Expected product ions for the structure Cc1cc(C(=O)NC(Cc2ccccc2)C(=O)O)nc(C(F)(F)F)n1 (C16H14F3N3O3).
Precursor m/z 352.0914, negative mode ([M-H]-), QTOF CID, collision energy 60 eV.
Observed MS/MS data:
68.997 100
161.033 100
116.049 30
120.006 30
91.031 18
147.042 13
100.000 12
186.030 9
188.044 7
215.035 5
140.017 4
160.059 4
CCS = 180.9
